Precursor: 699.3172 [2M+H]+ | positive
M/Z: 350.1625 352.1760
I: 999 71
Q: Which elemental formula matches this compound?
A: C19H19N5O2
Q: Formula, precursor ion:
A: C38H39N10O4+
Q: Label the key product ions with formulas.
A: 350.1625 C19H20N5O2+
Q: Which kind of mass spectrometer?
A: Bruker timsTOF Pro 2
Q: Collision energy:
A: 20 eV
Q: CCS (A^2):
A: 241.0
